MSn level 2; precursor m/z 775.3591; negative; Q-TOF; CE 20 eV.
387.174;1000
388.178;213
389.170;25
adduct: [2M-H]-
formula: C21H28N2O3S
